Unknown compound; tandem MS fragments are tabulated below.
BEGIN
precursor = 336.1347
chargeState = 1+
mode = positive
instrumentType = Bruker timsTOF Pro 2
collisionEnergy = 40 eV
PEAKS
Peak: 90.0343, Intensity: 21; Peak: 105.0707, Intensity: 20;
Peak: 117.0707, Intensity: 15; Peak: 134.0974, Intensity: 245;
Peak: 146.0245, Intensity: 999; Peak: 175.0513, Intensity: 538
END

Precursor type [M+H]+; M(neutral) = 336.1347 - 1.0073 = 335.1274 Da.
Searched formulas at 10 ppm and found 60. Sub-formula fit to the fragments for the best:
C12H17N9OS -0.8 ppm, 100%
C19H17N3O3 +1.3 ppm, 100%
C16H18FN3O4 -2.1 ppm, 100%
C17H22NO4P -3.6 ppm, 100%
Rather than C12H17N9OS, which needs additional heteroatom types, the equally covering C19H17N3O3 is selected (+1.3 ppm, RDBE 13).
Interpretation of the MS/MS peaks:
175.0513 C9H7N2O2+, loss of C10H11NO
146.0245 C8H4NO2+, loss of C11H14N2O
134.0974 C9H12N+, loss of C10H6N2O3
Annotated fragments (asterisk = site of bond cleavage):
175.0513 *Cn1c(=O)[nH]c2ccccc2c1=O
134.0974 *N1CCc2ccccc2C1
The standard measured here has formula C19H17N3O3 and structure O=C(Cn1c(=O)[nH]c2ccccc2c1=O)N1CCc2ccccc2C1.
